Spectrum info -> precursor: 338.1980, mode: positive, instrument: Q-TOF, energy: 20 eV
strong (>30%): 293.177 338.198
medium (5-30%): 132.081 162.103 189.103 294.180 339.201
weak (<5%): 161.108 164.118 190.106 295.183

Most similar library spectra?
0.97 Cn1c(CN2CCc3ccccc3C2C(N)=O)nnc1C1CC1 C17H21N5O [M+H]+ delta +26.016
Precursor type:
[M+H]+
MolecularFormula:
C19H23N5O
Note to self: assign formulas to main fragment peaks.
293.177 C18H21N4+, 189.103 C11H13N2O+, 132.081 C9H10N+
What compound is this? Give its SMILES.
NC(=O)C1c2ccccc2CCN1Cc1nnc(C2CC2)n1C1CC1
